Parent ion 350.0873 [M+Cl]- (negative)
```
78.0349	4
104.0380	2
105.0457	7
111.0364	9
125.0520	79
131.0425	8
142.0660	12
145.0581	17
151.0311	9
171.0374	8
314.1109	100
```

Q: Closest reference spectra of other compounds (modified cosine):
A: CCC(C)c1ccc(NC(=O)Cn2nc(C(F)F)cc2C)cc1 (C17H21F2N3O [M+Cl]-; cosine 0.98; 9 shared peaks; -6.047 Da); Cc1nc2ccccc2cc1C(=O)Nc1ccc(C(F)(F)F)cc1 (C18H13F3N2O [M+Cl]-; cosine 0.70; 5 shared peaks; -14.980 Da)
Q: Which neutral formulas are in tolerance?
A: C17H15F2N3O (-1.3 ppm), C9H17ClF3N7 (-2.2 ppm), C13H24Cl2FNO2 (+3.4 ppm), C13H27Cl2NOS (-3.6 ppm), C10H21NO10 (+4.3 ppm); 23 CHNOPSFCl formulas within 5 ppm
Q: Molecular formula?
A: C17H15F2N3O
Q: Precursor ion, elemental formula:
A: C17H15ClF2N3O-
Q: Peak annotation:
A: 314.1109 C17H14F2N3O-, 145.0581 C6H7F2N2-, 125.0520 C6H6FN2-
Q: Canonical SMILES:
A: Cc1cc(C(F)F)nn1CC(=O)Nc1cccc2ccccc12
Q: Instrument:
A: Orbitrap ID-X, MSn scans merged into one pseudo-MS2
Q: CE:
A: merged NCE 15/20/40/60
